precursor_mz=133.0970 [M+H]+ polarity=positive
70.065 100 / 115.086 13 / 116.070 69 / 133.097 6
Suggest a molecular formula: C5H12N2O2. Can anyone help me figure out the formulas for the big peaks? 116.070 C5H10NO2+; 115.086 C5H11N2O+; 70.065 C4H8N+. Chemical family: Carboxylic acids and derivatives / Amino acids, peptides, and analogues. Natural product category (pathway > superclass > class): Amino acids and Peptides; Small peptides; Aminoacids. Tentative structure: NCCCC(N)C(=O)O. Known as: D-ornithine. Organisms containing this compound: Caenorhabditis elegans, Homo sapiens, Saccharomyces cerevisiae, among others. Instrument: Orbitrap ID-X. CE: NCE 15%.
